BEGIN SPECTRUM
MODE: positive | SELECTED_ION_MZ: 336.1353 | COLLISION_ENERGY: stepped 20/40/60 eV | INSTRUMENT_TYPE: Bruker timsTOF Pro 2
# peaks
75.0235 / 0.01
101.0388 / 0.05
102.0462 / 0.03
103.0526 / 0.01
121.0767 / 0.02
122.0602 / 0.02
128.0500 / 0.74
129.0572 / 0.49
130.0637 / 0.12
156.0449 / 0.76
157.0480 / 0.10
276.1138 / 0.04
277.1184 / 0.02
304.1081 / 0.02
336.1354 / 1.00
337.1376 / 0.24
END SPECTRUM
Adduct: [M+H]+
Neutral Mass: 335.1270
Formula: C19H17N3O3
Rdbe: 13
Smiles: COC(=O)N(C)c1ccc(NC(=O)c2cccc3ncccc23)cc1
